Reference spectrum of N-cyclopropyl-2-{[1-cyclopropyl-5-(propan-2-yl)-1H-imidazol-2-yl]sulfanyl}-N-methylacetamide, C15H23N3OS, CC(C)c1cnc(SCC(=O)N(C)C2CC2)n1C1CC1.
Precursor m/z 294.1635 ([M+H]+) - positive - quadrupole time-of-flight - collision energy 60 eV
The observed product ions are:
+++, over 30%: [92.050 [C6H6N+],139.033 [C6H7N2S+],83.991 [C3H2NS+]]
++, 5 to 30%: [161.107,80.050 [C5H6N+],126.038 [C6H8NS+],153.049 [C7H9N2S+],133.077 [C8H9N2+]]
